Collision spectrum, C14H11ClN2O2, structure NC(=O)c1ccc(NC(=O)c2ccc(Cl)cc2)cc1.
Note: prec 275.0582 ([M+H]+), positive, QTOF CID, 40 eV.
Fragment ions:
138.9950 100 C7H4ClO+
110.9999 35 C6H4Cl+
121.0289 10
93.0338 3
75.0229 3 C6H3+
77.0384 2 C6H5+
